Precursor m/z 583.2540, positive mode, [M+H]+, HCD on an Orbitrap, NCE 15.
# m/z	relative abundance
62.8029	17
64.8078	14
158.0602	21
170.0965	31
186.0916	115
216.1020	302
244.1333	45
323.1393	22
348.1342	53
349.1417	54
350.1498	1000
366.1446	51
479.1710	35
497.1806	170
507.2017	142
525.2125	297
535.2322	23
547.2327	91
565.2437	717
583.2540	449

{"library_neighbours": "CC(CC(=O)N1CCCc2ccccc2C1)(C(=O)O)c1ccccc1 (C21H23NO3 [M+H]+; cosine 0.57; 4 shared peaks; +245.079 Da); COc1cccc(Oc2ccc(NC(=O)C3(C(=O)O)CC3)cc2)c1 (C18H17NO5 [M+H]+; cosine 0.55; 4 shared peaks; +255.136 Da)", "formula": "C33H34N4O6", "fragments": "565.2437 C33H33N4O5+, 547.2327 C33H31N4O4+, 525.2125 C30H29N4O5+, 507.2017 C30H27N4O4+, 497.1806 C28H25N4O5+, 350.1498 C20H20N3O3+, 216.1020 C13H14NO2+, 186.0916 C12H12NO+", "neutral_losses": "H2O (water) to 565.2437, H4O2 (two waters) to 547.2327", "class": "Indoles and derivatives / Pyrroloindoles", "groups": "lactam, alcohol, methoxy, aniline nitrogen, benzene ring, indole, piperazine", "smiles": "COC1C2(O)C(=O)N3C=CC(C)(C)c4[nH]c5ccccc5c4C=C3C(=O)N2C23C(CO)C(C)(C)N2c2ccccc2C13O", "name": "Okaramine D"}
